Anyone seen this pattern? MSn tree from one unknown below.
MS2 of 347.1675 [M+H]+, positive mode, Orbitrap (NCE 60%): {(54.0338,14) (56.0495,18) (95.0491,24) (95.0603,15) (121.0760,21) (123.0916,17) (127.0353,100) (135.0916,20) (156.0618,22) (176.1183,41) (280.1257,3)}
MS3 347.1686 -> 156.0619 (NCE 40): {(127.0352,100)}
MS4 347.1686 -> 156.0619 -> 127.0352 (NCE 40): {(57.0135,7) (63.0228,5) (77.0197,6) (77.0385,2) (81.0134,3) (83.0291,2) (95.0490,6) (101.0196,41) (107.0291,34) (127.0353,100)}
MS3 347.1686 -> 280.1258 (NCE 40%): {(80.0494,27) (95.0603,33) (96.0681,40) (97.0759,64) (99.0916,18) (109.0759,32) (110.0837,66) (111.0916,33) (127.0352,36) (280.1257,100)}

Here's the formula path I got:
C18H21F2N4O+ -(C10H13N3O)-> C8H8F2N+ -(CH3N)-> C7H5F2+
{"formula": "C18H20F2N4O", "smiles": "Fc1cc(F)cc(CNC(=O)CN2CCn3nc(C4CC4)cc3C2)c1"}
